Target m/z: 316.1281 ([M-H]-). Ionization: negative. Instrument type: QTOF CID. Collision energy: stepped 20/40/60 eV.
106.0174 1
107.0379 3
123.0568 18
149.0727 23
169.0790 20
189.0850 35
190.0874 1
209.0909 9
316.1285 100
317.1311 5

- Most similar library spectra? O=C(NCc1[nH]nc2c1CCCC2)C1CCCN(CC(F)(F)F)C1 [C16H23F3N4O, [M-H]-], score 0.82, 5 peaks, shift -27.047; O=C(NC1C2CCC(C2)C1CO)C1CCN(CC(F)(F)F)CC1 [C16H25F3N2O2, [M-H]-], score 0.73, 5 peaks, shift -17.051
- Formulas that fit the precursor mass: C14H18F3N3O2 (+0.8 ppm), C17H20FN3S (-2.6 ppm), C13H24N3O2PS (+8.5 ppm), C9H19N9O2S (-9.0 ppm), C10H14F3N9 (+9.3 ppm); 39 CHNOPSFCl formulas within 10 ppm
- Based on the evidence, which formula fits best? C14H18F3N3O2
- Tentative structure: O=C(NCc1ncccc1O)C1CCCN(CC(F)(F)F)C1
